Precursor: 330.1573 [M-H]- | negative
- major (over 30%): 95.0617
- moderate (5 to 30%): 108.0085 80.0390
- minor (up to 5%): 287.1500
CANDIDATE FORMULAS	C16H21N5O3 (+0.4 ppm), C10H22N9O2P (+3.5 ppm), C11H27FN3O5P (-8.0 ppm), C13H25N5O3S (-9.8 ppm); 36 CHNOPSFCl formulas within 10 ppm
FORMULA	C16H21N5O3
PRECURSOR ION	C16H20N5O3-
FRAGMENTS	108.0085 C5H2NO2-, 95.0617 C5H7N2-, 80.0390 C4H4N2-
SMILES	CCc1nccn1C1CCCN(C(=O)Cn2ccc(=O)[nH]c2=O)C1
INSTRUMENT	Bruker timsTOF Pro 2
COLLISION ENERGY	40 eV
CCS	177.3
